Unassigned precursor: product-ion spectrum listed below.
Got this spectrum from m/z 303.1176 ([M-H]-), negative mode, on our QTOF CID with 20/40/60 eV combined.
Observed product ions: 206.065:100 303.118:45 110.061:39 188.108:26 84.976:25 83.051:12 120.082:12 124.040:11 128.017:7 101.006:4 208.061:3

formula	C16H20N2O2S
smiles	Cc1ccc(NC(=O)C2CSCN2C(=O)C2CC2)c(C)c1
